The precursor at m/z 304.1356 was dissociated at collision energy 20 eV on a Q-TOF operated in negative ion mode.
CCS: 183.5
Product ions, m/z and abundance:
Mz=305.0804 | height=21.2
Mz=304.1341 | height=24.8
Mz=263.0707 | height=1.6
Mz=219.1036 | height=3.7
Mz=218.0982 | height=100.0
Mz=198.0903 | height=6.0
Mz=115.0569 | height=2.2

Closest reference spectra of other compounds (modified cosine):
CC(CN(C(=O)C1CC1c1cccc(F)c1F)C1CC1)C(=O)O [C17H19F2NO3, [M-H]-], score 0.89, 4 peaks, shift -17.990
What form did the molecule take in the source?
[M-H]-
Formula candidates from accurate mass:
C17H20FNO3 (+0.5 ppm), C10H17F2N7O2 (+5.6 ppm), C11H22F3NO5 (-7.0 ppm); 27 CHNOPSFCl formulas within 10 ppm
Q: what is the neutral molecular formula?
C17H20FNO3
What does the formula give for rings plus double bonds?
8
Give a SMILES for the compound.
CC(CN(C(=O)C1CC1c1ccccc1F)C1CC1)C(=O)O
